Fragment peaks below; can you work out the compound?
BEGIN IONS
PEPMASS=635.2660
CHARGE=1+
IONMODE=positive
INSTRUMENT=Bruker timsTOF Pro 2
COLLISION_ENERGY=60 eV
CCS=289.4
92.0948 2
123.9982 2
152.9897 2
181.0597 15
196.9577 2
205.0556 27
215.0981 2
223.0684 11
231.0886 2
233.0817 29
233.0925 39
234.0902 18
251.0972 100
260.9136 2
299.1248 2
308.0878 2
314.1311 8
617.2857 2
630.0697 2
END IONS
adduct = [2M+Na]+
neutral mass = 306.1380
formula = C16H19FN2O3
rdbe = 8
groups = amide, benzene ring, pyrrolidine
smiles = NC(=O)C1CC(F)CN1C(=O)COc1ccc2c(c1)CCC2
name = (2S,4R)-1-[2-(2,3-dihydro-1H-inden-5-yloxy)acetyl]-4-fluoropyrrolidine-2-carboxamide
